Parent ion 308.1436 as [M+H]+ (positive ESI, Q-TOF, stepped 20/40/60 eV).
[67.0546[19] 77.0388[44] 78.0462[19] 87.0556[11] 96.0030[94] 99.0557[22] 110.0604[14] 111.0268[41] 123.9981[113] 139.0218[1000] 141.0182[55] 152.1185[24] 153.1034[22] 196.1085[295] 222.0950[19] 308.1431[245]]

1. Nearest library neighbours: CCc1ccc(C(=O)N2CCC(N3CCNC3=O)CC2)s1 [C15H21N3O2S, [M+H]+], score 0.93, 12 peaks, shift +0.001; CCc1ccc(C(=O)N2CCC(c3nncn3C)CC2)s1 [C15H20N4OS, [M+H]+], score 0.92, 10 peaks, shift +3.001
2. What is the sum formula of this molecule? C15H21N3O2S
3. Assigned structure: C1CC(N2CCNC2=O)CN(C(=O)c2ccc(CC)s2)C1
